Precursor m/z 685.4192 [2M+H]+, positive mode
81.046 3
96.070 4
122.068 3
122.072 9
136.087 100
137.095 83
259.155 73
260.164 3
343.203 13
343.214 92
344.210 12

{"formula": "C19H26N4O2", "rdbe": "9", "smiles": "CN(C(=O)C(C)(C)C)c1ccc(OCc2nnc(C3CC3)n2C)cc1", "instrument": "Bruker timsTOF Pro 2", "collision_energy": "60 eV", "ccs": "260.3"}
